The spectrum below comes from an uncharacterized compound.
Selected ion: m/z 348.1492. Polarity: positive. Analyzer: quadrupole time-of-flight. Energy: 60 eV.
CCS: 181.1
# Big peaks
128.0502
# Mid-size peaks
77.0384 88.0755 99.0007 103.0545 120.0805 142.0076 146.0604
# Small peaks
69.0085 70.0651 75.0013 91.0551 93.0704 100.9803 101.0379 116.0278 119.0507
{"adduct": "[M+H]+", "neutral_mass": "347.1416", "fragments": "146.0604 C9H8NO+; 142.0076 C4H4N3OS+; 128.0502 C9H6N+; 120.0805 C8H10N+; 103.0545 C8H7+; 99.0007 C3H3N2S+; 88.0755 C4H10NO+; 77.0384 C6H5+", "diagnostic_ions": "91.0551 = benzyl/tropylium; 77.0384 = phenyl", "formula": "C16H21N5O2S", "groups": "tertiary amine; urea; benzene ring; morpholine", "smiles": "Cc1nnc(NC(=O)NCC(c2ccccc2)N2CCOCC2)s1"}
